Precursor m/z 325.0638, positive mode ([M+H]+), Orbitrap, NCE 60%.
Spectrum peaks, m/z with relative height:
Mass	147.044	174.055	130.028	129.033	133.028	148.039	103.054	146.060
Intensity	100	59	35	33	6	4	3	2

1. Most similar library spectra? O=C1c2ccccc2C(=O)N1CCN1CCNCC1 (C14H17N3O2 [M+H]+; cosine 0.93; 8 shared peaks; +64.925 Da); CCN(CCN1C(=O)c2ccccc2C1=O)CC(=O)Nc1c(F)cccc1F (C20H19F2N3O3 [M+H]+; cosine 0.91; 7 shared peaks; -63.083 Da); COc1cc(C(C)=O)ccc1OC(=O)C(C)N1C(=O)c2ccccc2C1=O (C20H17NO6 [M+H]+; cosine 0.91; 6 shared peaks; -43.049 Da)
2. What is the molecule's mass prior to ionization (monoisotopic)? 324.0569
3. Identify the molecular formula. C17H12N2O3S
4. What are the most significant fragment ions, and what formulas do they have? 174.055 C10H8NO2+; 130.028 C8H4NO+; 129.033 C9H5O+
5. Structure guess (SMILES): O=C1c2ccccc2C(=O)N1CCSc1nc2ccccc2o1
